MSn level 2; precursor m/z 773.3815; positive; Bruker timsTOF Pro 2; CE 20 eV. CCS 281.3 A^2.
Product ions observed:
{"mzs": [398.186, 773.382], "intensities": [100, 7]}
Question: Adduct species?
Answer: [2M+Na]+
Question: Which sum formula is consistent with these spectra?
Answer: C20H26FN3O3
Question: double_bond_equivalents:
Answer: 9
